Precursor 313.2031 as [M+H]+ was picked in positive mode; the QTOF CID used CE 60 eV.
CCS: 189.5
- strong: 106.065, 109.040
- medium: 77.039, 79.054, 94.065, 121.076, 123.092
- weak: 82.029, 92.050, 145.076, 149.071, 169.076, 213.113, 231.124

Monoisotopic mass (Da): 312.1950
Calculated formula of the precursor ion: C18H25N4O+
Main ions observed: 149.071 C8H9N2O+; 123.092 C7H11N2+; 121.076 C7H9N2+; 109.040 C5H5N2O+; 106.065 C7H8N+; 94.065 C6H8N+; 77.039 C6H5+
State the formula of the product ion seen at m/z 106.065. C7H8N+
Interpret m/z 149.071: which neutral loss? C10H16N2
Deduce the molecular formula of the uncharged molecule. C18H24N4O
rdbe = 9
functional_groups: amide; pyridine; pyrazole
Structure, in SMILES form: Cc1ccc(CNC(=O)c2cnn(C3CCCCC3)c2C)cn1
